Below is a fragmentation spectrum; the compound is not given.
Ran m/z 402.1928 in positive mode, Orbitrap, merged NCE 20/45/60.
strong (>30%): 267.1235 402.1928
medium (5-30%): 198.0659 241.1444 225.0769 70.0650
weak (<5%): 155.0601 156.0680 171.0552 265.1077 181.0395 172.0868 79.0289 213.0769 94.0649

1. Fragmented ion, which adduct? [M+H]+
2. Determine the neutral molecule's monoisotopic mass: 401.1852
3. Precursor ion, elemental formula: C23H24N5O2+
4. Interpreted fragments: 267.1235 C15H15N4O+; 241.1444 C14H17N4+; 225.0769 C12H9N4O+; 198.0659 C11H8N3O+; 70.0650 C4H8N+
5. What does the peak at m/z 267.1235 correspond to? C15H15N4O+
6. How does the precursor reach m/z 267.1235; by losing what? C8H9NO
7. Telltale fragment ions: 70.0650 = pyrrolinium (proline/pyrrolidine immonium)
8. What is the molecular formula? C23H23N5O2
9. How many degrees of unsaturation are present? 15
10. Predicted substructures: ketone, aniline nitrogen, urea, benzene ring, pyrrolidine
11. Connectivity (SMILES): CC(=O)c1cccc(NC(=O)Nc2cccc(-c3ccc(N4CCCC4)nn3)c2)c1
12. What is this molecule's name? 3-(3-ACETYLPHENYL)-1-{3-[6-(PYRROLIDIN-1-YL)PYRIDAZIN-3-YL]PHENYL}UREA
